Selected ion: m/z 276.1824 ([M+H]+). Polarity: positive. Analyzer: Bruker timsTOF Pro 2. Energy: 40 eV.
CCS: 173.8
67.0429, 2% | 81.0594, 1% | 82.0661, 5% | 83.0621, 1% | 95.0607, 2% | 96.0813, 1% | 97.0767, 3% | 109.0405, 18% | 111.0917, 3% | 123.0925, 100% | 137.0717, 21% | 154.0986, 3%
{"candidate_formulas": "C14H21N5O (+1.9 ppm), C11H22FN5O2 (-2.3 ppm), C13H26ClN3O (-4.8 ppm); 7 CHNOPSFCl formulas within 10 ppm", "formula": "C14H21N5O", "groups": "amide; pyrazole", "smiles": "CCn1ncc(C(=O)NC(C)c2c(C)n[nH]c2C)c1C", "name": "N-[1-(3,5-dimethyl-1H-pyrazol-4-yl)ethyl]-1-ethyl-5-methyl-1H-pyrazole-4-carboxamide"}
